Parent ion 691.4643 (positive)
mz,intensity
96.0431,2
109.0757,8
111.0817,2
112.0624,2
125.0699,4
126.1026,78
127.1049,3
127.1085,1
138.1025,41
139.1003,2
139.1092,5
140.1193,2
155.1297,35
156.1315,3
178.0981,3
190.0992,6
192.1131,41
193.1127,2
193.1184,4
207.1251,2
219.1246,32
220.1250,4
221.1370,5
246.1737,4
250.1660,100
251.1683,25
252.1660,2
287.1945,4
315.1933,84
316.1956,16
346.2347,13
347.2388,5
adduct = [2M+H]+
formula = C17H27N7O
precursor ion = C34H55N14O2+
fragments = 346.2347 C17H28N7O+; 315.1933 C16H23N6O+; 250.1660 C12H20N5O+; 219.1246 C11H15N4O+; 192.1131 C10H14N3O+; 155.1297 C7H15N4+; 138.1025 C7H12N3+; 126.1026 C6H12N3+
smiles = Cc1c(C2C(NCc3nnc(C(C)C)n3C)CC(=O)N2C)cnn1C
instrument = Bruker timsTOF Pro 2
collision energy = 60 eV
ccs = 262.3
